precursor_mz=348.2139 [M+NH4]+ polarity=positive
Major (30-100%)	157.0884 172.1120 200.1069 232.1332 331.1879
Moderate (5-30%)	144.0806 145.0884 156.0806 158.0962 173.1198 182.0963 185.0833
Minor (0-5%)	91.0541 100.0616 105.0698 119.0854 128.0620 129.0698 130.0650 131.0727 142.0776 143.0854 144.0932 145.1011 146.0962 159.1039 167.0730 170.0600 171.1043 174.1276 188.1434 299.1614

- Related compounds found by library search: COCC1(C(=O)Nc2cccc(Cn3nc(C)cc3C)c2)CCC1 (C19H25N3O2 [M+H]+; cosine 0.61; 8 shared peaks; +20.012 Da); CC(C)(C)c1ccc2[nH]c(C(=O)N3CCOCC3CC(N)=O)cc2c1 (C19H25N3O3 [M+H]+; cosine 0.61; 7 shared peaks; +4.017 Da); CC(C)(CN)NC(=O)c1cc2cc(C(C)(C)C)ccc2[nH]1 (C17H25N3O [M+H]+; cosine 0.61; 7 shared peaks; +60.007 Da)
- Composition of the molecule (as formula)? C16H22N6O2
- Looking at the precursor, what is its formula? C16H26N7O2+
- Observed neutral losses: H3N (ammonia from the adduct) to 331.1879
- Rings/DBs: 9
- Functional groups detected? methoxy; carbamate; benzene ring
- Exam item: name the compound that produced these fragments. methyl 7,9-dimethyl-5-((2-methyl-2H-tetrazol-5-yl)amino)-2,3,4,5-tetrahydro-1H-benzo[b]azepine-1-carboxylate
- Structure, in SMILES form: COC(=O)N1CCCC(Nc2nnn(C)n2)c2cc(C)cc(C)c21
- Instrument: Orbitrap ID-X, MSn scans merged into one pseudo-MS2
- Collision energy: merged NCE 15/20/40/60
